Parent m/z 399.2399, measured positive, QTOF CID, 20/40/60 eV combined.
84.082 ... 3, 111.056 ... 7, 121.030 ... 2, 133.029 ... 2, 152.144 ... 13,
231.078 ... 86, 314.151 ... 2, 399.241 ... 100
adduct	[M+H]+
candidate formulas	C22H30N4O3 (+2.1 ppm), C17H30F4N4O2 (+5.4 ppm), C15H35FN6OS2 (+7.1 ppm), C15H35N4O6P (+8.0 ppm), C19H40Cl2N2S (+9.3 ppm); 60 CHNOPSFCl formulas within 10 ppm
formula	C22H30N4O3
fragments	231.078 C12H11N2O3+, 152.144 C10H18N+, 111.056 C5H7N2O+
rdbe	10
groups	amide, tertiary amine, benzene ring, piperidine
smiles	CCc1nc(COc2ccc(C(=O)NC3CCN(C4CCCC4)CC3)cc2)no1
